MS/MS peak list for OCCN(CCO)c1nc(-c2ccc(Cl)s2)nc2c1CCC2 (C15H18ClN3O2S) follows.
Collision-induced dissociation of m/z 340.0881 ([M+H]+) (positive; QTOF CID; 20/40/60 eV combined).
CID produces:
m/e	I	Annotation
109.076	0.05
110.061	0.10
143.967	0.04
197.129	0.02
235.009	0.08	C11H8ClN2S+
250.028	0.02
251.040	0.04
264.036	0.17	C12H11ClN3S+
278.051	0.09	C13H13ClN3S+
296.062	0.07	C13H15ClN3OS+
322.078	0.03	C15H17ClN3OS+
340.089	1.00	C15H19ClN3O2S+
Collision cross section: 178.7
